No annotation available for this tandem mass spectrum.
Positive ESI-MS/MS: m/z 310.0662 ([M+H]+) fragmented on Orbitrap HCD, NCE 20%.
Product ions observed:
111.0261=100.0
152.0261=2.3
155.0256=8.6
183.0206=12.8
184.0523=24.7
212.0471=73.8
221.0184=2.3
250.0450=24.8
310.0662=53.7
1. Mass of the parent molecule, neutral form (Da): 309.0590
2. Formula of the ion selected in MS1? C15H17ClNO2S+
3. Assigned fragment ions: 250.0450 C13H13ClNS+, 212.0471 C10H11ClNO2+, 184.0523 C9H11ClNO+, 183.0206 C9H8ClO2+, 155.0256 C8H8ClO+, 111.0261 C6H7S+
4. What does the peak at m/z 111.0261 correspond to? C6H7S+
5. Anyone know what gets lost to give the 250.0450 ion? C2H4O2
6. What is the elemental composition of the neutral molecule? C15H16ClNO2S
7. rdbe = 8
8. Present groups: ester; methoxy; secondary amine; benzene ring; thiophene; aryl chloride
9. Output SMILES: c1ccsc1CCNC(C(=O)OC)c1ccccc1Cl
